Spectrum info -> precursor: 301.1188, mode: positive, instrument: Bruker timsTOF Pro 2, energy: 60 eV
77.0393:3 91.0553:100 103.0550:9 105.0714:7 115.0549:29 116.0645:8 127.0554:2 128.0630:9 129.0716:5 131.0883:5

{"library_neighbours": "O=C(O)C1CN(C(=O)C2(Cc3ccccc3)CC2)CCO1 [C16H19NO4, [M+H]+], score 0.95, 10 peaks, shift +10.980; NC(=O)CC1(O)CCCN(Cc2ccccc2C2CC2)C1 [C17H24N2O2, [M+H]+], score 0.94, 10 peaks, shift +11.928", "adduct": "[M+H]+", "neutral_mass": "300.1110", "formula": "C16H16N2O4", "fragments": "115.0549 C9H7+; 103.0550 C8H7+; 91.0553 C7H7+", "diagnostic_ions": "91.0553 = benzyl/tropylium; 77.0393 = phenyl", "smiles": "COC(=O)c1cc(C(=O)NC2CCC2c2ccccc2)on1"}
